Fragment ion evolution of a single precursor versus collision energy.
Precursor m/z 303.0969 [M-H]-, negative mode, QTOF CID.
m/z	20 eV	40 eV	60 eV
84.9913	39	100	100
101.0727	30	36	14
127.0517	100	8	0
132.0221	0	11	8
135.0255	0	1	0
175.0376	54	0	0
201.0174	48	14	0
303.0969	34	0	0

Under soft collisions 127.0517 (C5H7N2O2-) leads; under hard collisions 84.9913 (CF3O-) leads.
{"fragments": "201.0174 C9H4F3O2-; 175.0376 C8H6F3O-; 132.0221 C8H4O2-; 127.0517 C5H7N2O2-; 101.0727 C4H9N2O-; 84.9913 CF3O-", "formula": "C13H15F3N2O3", "smiles": "C(F)(F)(F)Oc1ccc(CC(=O)NC(C)(C)C(N)=O)cc1"}
